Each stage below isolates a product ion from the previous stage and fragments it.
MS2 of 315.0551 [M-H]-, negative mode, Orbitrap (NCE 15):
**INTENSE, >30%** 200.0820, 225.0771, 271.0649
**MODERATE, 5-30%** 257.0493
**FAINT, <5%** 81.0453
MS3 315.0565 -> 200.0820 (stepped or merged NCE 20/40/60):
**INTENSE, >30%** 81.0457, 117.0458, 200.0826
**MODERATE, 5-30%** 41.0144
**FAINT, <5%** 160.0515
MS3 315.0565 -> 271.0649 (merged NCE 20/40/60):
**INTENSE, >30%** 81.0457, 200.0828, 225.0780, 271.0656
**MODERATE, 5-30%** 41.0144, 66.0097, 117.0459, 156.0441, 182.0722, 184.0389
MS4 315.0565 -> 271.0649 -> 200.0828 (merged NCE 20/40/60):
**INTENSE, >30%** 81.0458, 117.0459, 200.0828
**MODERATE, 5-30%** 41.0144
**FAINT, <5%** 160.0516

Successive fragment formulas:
C14H11N4O3S- -(CO2)-> C13H11N4OS-
1. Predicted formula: C14H12N4O3S
2. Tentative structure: n1nc2n(CC=C)c(=O)c3ccccc3n2c1SCC(=O)O
